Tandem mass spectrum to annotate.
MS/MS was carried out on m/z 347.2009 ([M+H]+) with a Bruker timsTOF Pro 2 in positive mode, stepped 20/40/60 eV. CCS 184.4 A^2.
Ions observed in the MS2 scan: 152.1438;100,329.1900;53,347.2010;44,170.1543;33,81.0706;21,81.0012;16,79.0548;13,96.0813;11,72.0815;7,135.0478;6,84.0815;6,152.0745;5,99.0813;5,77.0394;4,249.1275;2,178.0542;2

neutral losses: H2O (water) to 329.1900
formula: C16H30N2O4S
smiles: CC(CCS(C)(=O)=O)NC(=O)N1CC(C)(C)OC2(CCCC2)C1
